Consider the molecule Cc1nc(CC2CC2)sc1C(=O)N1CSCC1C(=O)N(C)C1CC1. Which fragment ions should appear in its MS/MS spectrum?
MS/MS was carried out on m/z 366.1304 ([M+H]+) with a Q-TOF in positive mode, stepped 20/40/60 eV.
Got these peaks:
mass/charge: 366.1307 180.0481 152.0531 153.0606 112.0220 221.0745 154.0682 295.0573 82.0654 70.9955 267.0624 108.0814
I: 100 77 21 19 13 11 10 5 4 4 4 3
Ion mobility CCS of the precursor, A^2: 191.4
